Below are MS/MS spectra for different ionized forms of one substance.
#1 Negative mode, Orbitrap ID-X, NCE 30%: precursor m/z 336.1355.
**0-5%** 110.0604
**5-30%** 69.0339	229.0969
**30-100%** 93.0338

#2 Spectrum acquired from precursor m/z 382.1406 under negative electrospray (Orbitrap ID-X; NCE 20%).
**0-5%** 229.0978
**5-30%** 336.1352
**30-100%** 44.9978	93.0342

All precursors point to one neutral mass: 337.1428 from 336.1355 as [M-H]-, 337.1424 from 382.1406 as [M+HCOO]-.
Formula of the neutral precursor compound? C19H19N3O3
Structure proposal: Cc1noc(C)c1CC(=O)NCc1cccnc1Oc1ccccc1
Name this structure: 2-(3,5-DIMETHYL-1,2-OXAZOL-4-YL)-N-[(2-PHENOXYPYRIDIN-3-YL)METHYL]ACETAMIDE
